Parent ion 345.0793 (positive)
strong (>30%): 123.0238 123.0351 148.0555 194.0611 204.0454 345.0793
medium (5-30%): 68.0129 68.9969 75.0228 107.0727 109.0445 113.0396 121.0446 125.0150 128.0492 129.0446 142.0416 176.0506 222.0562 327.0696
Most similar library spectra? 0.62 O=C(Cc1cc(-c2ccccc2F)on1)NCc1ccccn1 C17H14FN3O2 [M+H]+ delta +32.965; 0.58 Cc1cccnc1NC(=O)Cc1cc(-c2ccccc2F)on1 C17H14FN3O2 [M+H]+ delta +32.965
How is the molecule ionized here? [M+H]+
What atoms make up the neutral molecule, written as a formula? C18H14ClFN2O2
Informative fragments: 125.0150 = chlorobenzyl, 109.0445 = fluorobenzyl
Proposed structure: Cc1c(Cl)cccc1NC(=O)Cc1cc(-c2ccc(F)cc2)on1
Instrument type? Orbitrap ID-X, MSn scans merged into one pseudo-MS2
Energy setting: merged NCE 20/30/40/60
